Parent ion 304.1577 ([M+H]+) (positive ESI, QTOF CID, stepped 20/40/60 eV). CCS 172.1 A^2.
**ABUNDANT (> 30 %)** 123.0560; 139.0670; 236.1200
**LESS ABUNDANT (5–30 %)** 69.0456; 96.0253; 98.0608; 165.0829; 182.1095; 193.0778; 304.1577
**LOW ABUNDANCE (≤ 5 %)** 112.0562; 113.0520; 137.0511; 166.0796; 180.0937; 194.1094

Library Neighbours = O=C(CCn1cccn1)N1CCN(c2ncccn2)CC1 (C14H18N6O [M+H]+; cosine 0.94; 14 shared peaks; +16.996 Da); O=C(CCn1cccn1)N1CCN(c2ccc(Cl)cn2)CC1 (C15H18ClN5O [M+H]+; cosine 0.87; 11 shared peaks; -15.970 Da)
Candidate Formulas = C14H25NO4S (0.0 ppm), C15H18FN5O (+2.9 ppm), C12H22FN5OS (-8.2 ppm); 20 CHNOPSFCl formulas within 10 ppm
Formula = C15H18FN5O
Groups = amide; pyridine; piperazine; pyrazole; aryl fluoride
Smiles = O=C(CCn1cccn1)N1CCN(c2ncccc2F)CC1
Name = 1-[4-(3-fluoropyridin-2-yl)piperazin-1-yl]-3-(1H-pyrazol-1-yl)propan-1-one
